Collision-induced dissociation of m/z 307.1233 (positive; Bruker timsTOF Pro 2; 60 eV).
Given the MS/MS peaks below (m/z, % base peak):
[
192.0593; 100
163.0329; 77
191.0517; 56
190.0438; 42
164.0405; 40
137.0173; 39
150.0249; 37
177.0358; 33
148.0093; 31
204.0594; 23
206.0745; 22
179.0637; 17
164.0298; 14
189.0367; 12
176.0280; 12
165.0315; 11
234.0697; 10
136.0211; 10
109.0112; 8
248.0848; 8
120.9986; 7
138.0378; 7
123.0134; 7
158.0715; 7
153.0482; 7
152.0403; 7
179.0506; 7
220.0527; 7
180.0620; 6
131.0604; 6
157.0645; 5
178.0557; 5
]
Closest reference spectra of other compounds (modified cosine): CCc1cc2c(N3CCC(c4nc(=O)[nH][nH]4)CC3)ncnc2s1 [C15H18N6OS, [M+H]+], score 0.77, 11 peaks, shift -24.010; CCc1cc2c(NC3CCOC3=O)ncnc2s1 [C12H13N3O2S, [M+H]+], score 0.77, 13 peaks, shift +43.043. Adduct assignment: [M+H]+. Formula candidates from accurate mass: C11H19FN4O3S (-0.5 ppm), C12H23N2O3PS (-2.2 ppm), C14H18N4O2S (+3.2 ppm), C9H18F4N4OS (+7.4 ppm), C11H14N8O3 (-9.4 ppm); 43 CHNOPSFCl formulas within 10 ppm. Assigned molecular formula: C14H18N4O2S. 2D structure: CCc1cc2c(N3CCOC(C(=O)NC)C3)ncnc2s1.
